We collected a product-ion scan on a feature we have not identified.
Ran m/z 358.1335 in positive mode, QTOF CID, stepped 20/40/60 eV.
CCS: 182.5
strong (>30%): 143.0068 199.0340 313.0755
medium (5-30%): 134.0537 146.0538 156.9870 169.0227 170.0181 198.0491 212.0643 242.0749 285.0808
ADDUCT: [M+H]+
NEUTRAL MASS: 357.1255
PRECURSOR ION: C16H22ClFN3O3+
FRAGMENTS: 313.0755 C14H15ClFN2O3+, 285.0808 C13H15ClFN2O2+, 242.0749 C12H14ClFNO+, 199.0340 C10H9ClFO+, 143.0068 C7H5ClF+
FORMULA: C16H21ClFN3O3
SMILES: CCNC(=O)NC(=O)C(C)NC1CCOC1c1ccc(Cl)c(F)c1
